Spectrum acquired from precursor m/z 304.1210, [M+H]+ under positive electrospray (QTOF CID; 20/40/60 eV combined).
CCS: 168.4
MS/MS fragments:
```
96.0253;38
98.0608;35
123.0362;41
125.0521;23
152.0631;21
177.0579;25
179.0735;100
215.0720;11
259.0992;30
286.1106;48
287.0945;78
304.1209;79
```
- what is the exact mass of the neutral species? 303.1132
- Ion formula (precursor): C14H15FN5O2+
- MS2 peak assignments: 287.0945 C14H12FN4O2+; 286.1106 C14H13FN5O+; 179.0735 C8H8FN4+
- Looking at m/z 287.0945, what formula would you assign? C14H12FN4O2+
- Precursor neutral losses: H3N (ammonia) to 287.0945; H2O (water) to 286.1106
- Predicted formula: C14H14FN5O2
- Rings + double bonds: 10
- Substructure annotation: amide, pyridine, pyrazole, aryl fluoride
- Please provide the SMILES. NC(=O)C1CCC1C(=O)Nc1cnn(-c2ncccc2F)c1
